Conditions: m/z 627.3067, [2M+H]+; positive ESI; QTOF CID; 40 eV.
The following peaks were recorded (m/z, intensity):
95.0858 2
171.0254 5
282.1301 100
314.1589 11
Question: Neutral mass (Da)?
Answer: 313.1489
Question: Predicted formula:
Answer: C16H21F2NO3
Question: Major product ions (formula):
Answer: 282.1301 C15H18F2NO2+, 171.0254 C8H5F2O2+
Question: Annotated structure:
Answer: c1c(OC(F)F)cccc1C(=O)N1CCCC(C)(OC)CC1
